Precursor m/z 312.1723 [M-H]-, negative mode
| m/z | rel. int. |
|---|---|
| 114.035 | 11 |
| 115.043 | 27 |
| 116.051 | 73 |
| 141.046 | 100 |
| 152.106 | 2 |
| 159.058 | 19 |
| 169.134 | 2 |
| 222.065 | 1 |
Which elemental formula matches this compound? C18H23N3O2. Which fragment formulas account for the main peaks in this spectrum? 159.058 C9H7N2O-, 141.046 C9H5N2-, 116.051 C8H6N-, 115.043 C8H5N-, 114.035 C8H4N-. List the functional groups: amide, benzene ring, indole. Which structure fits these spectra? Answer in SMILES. CCNC(=O)C1(NC(=O)c2ccc3cc[nH]c3c2)CCCCC1. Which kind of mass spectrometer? Bruker timsTOF Pro 2. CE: 60 eV. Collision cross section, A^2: 183.3.
